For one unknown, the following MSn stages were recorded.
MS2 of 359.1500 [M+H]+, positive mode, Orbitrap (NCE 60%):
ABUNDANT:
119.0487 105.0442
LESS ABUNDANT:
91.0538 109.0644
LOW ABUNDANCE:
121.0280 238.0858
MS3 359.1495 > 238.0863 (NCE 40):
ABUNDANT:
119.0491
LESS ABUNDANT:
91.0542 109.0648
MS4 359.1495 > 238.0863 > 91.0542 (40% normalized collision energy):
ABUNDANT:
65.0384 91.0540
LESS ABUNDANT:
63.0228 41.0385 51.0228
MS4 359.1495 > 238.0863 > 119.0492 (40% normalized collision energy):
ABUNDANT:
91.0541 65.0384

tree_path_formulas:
C21H19N4O2+ -(C6H7N3)-> C15H12NO2+ -(C8H5NO2)-> C7H7+
C21H19N4O2+ -(C6H7N3)-> C15H12NO2+ -(C7H5NO)-> C8H7O+
Suggest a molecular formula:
C21H18N4O2
Output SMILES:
Cc1cccc(C(=O)Nc2ccc(C(=O)NN=Cc3cccnc3)cc2)c1
